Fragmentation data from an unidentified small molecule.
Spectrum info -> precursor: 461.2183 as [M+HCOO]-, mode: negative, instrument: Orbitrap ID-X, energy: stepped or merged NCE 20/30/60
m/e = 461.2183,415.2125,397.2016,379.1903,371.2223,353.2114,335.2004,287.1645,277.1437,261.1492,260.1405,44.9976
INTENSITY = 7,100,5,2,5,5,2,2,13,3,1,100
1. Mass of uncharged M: 416.2199
2. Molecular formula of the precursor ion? C25H33O8-
3. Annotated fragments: 415.2125 C24H31O6-, 353.2114 C23H29O3-, 277.1437 C16H21O4-
4. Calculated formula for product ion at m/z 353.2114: C23H29O3-
5. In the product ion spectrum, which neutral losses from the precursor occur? CH2O2 (formic acid from the adduct) to 415.2125
6. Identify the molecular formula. C24H32O6
7. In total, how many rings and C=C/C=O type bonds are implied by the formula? 9
8. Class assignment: Lipids and lipid-like molecules / Steroids and steroid derivatives
9. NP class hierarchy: Terpenoids / Steroids
10. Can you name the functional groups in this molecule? ketone, alcohol, steroid-type tetracycle
11. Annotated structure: C1CC2(C)C(CCC3C2C(=O)C(O)C2(C)C(c4ccc(=O)oc4)CCC32O)CC1O
